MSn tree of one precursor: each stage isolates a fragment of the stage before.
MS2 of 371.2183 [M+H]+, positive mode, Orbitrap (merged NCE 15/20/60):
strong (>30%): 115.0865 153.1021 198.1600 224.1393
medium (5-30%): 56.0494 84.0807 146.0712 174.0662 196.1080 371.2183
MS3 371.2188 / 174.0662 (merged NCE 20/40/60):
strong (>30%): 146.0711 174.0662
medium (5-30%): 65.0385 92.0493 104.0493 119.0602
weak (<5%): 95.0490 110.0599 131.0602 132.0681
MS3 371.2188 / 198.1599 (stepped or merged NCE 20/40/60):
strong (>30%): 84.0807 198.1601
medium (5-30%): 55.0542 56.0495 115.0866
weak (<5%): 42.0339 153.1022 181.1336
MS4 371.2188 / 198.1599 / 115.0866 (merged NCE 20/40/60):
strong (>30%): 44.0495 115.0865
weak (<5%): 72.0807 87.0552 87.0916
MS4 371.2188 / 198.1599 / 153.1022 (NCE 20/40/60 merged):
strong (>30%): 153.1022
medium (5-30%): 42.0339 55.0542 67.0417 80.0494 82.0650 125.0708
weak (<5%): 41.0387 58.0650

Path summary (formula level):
C19H27N6O2+, minus C10H19N3O gives C9H8N3O+
C19H27N6O2+, minus C9H7N3O gives C10H20N3O+, minus C5H9N gives C5H11N2O+
C19H27N6O2+, minus C9H7N3O gives C10H20N3O+, minus C2H7N gives C8H13N2O+
Molecular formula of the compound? C19H26N6O2
Give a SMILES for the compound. CCN1CCN(C2CCN(C(=O)Nc3ccc(C)c4cn[nH]c34)CC2)C1=O
